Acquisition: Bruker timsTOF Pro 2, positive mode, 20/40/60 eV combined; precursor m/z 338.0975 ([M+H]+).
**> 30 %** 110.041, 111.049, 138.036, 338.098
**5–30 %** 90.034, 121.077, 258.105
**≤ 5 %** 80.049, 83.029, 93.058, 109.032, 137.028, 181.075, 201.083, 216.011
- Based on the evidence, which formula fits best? C15H16FN3O3S
- Structure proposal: CN(Cc1ccncc1)C(=O)c1ccc(F)c(NS(C)(=O)=O)c1
